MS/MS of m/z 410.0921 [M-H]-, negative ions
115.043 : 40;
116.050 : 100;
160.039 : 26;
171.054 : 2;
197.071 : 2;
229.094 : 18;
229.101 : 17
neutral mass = 411.0986
candidate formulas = C21H18ClN3O4 (+1.9 ppm), C16H18FN5O5S (-4.6 ppm), C21H18ClF4NO (-4.7 ppm), C13H20Cl2F5N5 (-5.4 ppm), C17H14FN9OS (-7.9 ppm); 200 CHNOPSFCl formulas within 10 ppm
formula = C21H18ClN3O4
name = 3-(3-chlorophenyl)-N-[3-(morpholine-4-carbonyl)phenyl]-1,2-oxazole-5-carboxamide
smiles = O=C(Nc1cccc(C(=O)N2CCOCC2)c1)c1cc(-c2cccc(Cl)c2)no1
instrument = Bruker timsTOF Pro 2
collision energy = 60 eV
ccs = 207.2
